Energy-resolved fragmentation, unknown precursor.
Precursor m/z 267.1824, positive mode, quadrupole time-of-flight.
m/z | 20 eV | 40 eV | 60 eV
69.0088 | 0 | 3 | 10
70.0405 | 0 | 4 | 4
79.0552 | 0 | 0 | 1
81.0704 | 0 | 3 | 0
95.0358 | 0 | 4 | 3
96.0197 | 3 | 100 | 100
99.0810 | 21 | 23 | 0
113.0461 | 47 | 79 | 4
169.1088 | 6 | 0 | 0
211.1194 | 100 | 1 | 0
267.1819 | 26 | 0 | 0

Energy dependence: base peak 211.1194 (C9H15N4O2+) at low CE -> 96.0197 (C3H2N3O+) at high CE.
{"adduct": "[M+H]+", "formula": "C13H22N4O2", "smiles": "CC1(NC(=O)c2ncn(C(C)(C)C)n2)CCCOC1"}
